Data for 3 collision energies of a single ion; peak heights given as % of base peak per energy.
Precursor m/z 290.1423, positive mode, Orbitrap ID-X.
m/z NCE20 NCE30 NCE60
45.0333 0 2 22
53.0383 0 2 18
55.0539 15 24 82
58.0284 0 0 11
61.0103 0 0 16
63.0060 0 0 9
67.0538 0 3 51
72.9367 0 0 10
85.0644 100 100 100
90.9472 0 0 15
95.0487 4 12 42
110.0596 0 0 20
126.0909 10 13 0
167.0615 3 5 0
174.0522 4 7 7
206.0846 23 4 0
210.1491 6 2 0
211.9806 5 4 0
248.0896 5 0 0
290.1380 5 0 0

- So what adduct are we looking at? [M+H]+
- Which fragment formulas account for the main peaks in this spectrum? 206.0846 C8H16NO3S+; 126.0909 C7H12NO+; 110.0596 C6H8NO+; 95.0487 C6H7O+; 85.0644 C5H9O+; 67.0538 C5H7+; 61.0103 C2H5S+; 58.0284 C2H4NO+
- Identify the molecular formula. C13H23NO4S
- Report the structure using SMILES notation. COC1CC(N(C)C(=O)C2(S(C)(=O)=O)CCCC2)C1
